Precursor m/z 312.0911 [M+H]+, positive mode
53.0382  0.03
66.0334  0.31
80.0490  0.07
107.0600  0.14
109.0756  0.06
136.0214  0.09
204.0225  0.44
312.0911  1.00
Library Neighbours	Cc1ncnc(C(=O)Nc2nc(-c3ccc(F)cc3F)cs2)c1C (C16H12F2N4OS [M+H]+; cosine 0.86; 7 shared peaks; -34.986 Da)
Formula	C15H13N5OS
Fragments	204.0225 C9H6N3OS+; 107.0600 C6H7N2+; 80.0490 C5H6N+
Groups	amide; pyridine; thiazole; pyrimidine
Smiles	Cc1ncnc(C(=O)Nc2nc(-c3ccccn3)cs2)c1C
Instrument	Orbitrap ID-X, MSn scans merged into one pseudo-MS2
Collision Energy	merged NCE 15/20/40/60
